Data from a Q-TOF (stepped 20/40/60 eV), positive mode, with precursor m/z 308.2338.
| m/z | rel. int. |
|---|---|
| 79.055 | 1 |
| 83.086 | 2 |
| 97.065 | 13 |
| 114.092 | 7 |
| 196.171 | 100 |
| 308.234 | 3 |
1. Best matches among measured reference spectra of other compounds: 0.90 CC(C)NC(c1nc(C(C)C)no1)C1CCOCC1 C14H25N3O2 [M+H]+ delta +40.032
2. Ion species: [M+H]+
3. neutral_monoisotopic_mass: 307.2260
4. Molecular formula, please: C17H29N3O2
5. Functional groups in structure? secondary amine
6. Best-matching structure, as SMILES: CC(C)c1noc(C(NC2CCCCC2)C2CCOCC2)n1
